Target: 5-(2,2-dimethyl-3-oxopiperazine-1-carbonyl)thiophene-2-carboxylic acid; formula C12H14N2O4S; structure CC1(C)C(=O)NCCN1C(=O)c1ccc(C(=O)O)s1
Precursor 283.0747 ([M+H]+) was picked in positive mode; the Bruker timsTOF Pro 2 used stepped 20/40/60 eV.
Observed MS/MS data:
82.996 5 C4H3S+
110.991 24 C5H3OS+
154.981 97 C6H3O3S+
197.039 9 C8H9N2O2S+
198.023 100 C8H8NO3S+
255.081 32 C11H15N2O3S+
283.076 9 C12H15N2O4S+
